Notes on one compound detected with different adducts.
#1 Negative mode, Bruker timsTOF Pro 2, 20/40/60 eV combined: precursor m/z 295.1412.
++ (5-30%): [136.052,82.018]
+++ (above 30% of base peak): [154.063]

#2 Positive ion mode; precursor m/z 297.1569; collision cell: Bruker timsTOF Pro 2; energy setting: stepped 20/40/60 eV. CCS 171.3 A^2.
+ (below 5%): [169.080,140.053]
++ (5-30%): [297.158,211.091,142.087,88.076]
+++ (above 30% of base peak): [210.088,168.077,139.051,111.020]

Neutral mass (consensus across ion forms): 296.1485 from 295.1412 as [M-H]-, 296.1496 from 297.1569 as [M+H]+
Chemical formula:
C13H20N4O4
Label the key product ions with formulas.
from the [M-H]- precursor, 154.063 C6H8N3O2-, 136.052 C6H6N3O-, 82.018 C3H2N2O-
Proposed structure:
N1(C(=O)CCNC(=O)c2cc(OCC)[nH]n2)CCOCC1
